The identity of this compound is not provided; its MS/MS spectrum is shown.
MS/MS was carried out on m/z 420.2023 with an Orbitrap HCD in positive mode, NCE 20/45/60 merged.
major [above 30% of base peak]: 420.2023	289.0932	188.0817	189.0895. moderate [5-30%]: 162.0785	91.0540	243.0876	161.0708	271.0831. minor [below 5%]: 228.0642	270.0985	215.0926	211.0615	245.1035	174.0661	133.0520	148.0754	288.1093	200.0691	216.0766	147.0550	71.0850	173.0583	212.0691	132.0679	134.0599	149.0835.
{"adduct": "[M+H]+", "formula": "C23H25N5O3", "smiles": "COc1ccc(N2CCn3c2nnc(C(=O)NC(C)CCc2ccccc2)c3=O)cc1"}
